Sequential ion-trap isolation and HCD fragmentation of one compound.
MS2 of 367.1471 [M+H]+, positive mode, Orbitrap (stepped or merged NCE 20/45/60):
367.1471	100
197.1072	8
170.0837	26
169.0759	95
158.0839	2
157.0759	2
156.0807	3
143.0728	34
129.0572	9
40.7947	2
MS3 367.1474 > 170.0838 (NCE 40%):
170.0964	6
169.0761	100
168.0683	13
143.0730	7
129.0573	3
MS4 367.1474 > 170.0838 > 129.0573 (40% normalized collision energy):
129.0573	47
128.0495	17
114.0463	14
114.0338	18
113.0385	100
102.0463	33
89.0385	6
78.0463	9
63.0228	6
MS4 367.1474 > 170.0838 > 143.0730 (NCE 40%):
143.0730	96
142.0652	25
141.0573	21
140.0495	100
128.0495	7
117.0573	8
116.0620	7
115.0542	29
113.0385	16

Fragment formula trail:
C21H23N2O2S+ -(C10H13O2S)-> C11H10N2+ -(C2H3N)-> C9H7N+
C21H23N2O2S+ -(C10H13O2S)-> C11H10N2+ -(CHN)-> C10H9N+
1. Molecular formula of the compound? C21H22N2O2S
2. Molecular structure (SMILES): Cc1ccc(S(=O)(=O)c2cnc3ccccc3c2N2CCCC2)cc1C
3. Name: 3-(3,4-dimethylbenzenesulfonyl)-4-(pyrrolidin-1-yl)quinoline
